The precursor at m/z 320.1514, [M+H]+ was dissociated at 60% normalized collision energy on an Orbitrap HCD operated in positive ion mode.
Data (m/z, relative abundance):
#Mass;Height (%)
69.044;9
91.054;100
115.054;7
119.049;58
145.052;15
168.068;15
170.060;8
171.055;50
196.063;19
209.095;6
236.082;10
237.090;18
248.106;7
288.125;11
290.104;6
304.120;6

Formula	C18H17N5O
Fragments	304.120 C17H14N5O+, 290.104 C16H12N5O+, 288.125 C17H14N5+, 237.090 C14H11N3O+, 236.082 C14H10N3O+, 91.054 C7H7+, 69.044 C3H5N2+
Smiles	COc1ccccc1-c1c(C)nn2c(-n3ccnc3)cc(C)nc12
Name	7-(1H-imidazol-1-yl)-3-(2-methoxyphenyl)-2,5-dimethylpyrazolo[1,5-a]pyrimidine
